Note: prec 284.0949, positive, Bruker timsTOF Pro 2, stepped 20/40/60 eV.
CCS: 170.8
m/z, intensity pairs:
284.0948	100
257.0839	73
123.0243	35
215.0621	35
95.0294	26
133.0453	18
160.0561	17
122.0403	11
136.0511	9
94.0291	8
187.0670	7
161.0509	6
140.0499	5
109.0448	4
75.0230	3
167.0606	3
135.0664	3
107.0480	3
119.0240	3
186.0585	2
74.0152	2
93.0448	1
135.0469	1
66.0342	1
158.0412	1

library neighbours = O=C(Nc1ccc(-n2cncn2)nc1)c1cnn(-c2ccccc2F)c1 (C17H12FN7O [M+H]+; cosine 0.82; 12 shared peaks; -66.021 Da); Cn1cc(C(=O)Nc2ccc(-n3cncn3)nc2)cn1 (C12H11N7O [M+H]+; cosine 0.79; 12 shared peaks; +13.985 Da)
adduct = [M+H]+
candidate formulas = C14H10FN5O (+2.4 ppm), C13H14FNO5 (+7.1 ppm), C11H16F3NO2S (+7.9 ppm); 28 CHNOPSFCl formulas within 10 ppm
formula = C14H10FN5O
fragments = 215.0621 C12H8FN2O+, 123.0243 C7H4FO+, 95.0294 C6H4F+
groups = amide; benzene ring; pyridine; aryl fluoride
smiles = O=C(Nc1ccc(-n2cncn2)nc1)c1ccc(F)cc1
